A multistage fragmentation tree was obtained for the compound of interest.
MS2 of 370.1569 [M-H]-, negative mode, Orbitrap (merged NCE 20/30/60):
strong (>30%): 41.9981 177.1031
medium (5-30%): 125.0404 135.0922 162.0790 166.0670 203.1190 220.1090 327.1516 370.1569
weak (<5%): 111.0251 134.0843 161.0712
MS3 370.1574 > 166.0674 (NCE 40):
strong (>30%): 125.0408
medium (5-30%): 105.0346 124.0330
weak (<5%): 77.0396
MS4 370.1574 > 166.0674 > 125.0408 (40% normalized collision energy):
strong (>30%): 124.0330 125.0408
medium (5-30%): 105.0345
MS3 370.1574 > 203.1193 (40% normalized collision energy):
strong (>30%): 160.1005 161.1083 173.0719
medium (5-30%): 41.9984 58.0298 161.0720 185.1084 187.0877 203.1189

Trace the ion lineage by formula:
C20H21FN3O3- -(C11H12N2O2)-> C9H9FNO- -(C2H3N)-> C7H6FO-
C20H21FN3O3- -(C8H6FNO2)-> C12H15N2O-
1. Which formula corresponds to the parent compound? C20H22FN3O3
2. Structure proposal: CC(=O)Nc1c(C)cc(NC(=O)NC2COc3ccc(F)cc3C2)cc1C
3. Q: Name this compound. N-(4-{[(6-fluoro-3,4-dihydro-2H-1-benzopyran-3-yl)carbamoyl]amino}-2,6-dimethylphenyl)acetamide
